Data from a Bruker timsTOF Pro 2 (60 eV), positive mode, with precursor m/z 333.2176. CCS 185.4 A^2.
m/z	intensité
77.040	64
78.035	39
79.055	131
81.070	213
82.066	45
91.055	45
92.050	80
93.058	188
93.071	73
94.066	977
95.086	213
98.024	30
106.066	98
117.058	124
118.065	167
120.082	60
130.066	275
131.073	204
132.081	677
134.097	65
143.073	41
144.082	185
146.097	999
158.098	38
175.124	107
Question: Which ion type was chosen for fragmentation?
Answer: [M+H]+
Question: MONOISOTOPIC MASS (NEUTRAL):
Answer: 332.2100
Question: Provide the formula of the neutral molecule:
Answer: C19H28N2O3
Question: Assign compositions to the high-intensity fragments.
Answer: 146.097 C10H12N+, 132.081 C9H10N+, 131.073 C9H9N+, 130.066 C9H8N+, 95.086 C7H11+, 94.066 C6H8N+, 93.058 C6H7N+, 81.070 C6H9+
Question: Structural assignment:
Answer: CC1CCC(CCC(=O)N2CCC(O)(Cc3ccncc3)CC2)O1
Question: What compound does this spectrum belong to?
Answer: 1-{4-hydroxy-4-[(pyridin-4-yl)methyl]piperidin-1-yl}-3-(5-methyloxolan-2-yl)propan-1-one
